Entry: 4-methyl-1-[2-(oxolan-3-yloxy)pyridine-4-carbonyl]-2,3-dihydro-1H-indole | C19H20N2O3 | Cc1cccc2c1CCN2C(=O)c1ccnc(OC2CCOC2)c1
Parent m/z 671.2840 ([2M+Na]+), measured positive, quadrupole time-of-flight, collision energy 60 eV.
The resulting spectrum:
105.0708:100 C8H9+
119.0816:7
128.0479:8 C7H7NNa+
159.0562:28 C9H7N2O+
172.0389:52 C10H6NO2+
